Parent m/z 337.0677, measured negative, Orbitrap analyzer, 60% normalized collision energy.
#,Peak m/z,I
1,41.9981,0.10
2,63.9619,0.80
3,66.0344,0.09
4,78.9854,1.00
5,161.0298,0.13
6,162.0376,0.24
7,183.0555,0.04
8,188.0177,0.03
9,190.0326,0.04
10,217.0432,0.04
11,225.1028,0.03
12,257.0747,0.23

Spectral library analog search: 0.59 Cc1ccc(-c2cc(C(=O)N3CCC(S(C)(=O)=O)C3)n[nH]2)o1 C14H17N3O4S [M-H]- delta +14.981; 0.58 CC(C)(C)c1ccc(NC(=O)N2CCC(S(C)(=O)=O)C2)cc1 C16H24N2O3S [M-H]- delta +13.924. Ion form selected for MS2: [M-H]-. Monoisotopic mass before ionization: 338.0759. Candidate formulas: C10H18F4N2O2S2 (+1.2 ppm), C16H19O4PS (+2.4 ppm), C15H18N2O3S2 (-2.7 ppm), C15H10N6O4 (-4.1 ppm); 54 CHNOPSFCl formulas within 5 ppm. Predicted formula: C15H18N2O3S2. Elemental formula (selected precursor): C15H17N2O3S2-. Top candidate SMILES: Cc1ccc(-c2c[nH]cc2C(=O)N2CCC(S(C)(=O)=O)C2)s1.
